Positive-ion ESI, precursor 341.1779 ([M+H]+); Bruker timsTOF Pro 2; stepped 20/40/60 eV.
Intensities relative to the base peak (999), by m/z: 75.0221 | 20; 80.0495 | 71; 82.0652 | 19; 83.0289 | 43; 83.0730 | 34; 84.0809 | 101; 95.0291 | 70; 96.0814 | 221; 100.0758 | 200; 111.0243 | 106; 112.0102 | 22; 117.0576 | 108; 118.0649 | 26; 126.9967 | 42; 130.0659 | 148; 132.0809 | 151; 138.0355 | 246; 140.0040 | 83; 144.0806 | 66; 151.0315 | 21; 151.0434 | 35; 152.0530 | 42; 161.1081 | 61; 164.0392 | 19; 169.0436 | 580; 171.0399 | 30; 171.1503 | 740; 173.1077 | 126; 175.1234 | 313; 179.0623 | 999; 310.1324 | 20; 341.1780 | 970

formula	C19H21FN4O
smiles	c1cc2oc(N(C)CC3CCN(C)C3c3cccnc3)nc2cc1F
